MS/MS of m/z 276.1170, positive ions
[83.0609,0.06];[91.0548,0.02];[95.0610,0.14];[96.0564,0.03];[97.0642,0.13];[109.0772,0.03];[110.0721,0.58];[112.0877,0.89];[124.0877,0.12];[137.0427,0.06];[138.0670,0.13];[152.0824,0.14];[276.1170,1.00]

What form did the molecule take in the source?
[M+H]+
Exact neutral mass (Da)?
275.1092
Which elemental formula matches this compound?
C14H17N3OS
Assigned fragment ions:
152.0824 C7H10N3O+, 138.0670 C6H8N3O+, 112.0877 C5H10N3+, 110.0721 C5H8N3+, 95.0610 C5H7N2+
Suggested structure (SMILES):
Cc1cc(NC(=O)CSc2ccccc2C)n(C)n1
Which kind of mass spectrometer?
Bruker timsTOF Pro 2
CE:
20/40/60 eV combined
CCS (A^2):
164.1
